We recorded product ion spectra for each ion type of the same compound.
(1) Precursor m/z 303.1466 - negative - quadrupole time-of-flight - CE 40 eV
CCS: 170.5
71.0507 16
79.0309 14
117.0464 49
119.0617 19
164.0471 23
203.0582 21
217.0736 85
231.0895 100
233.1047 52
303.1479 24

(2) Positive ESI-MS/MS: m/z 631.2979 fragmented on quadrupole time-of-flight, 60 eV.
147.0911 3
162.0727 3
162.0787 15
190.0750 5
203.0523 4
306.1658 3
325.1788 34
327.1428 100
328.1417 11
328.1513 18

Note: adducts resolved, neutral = 304.1539 from 303.1466 as [M-H]-; 304.1543 from 631.2979 as [2M+Na]+.
- Molecular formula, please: C15H20N4O3
- Annotate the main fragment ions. from the [2M+Na]+ precursor, 327.1428 C15H20N4NaO3+
- Predicted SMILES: Cn1c(NC2C3CCOC3C2(C)C)c(C#N)c(=O)n(C)c1=O
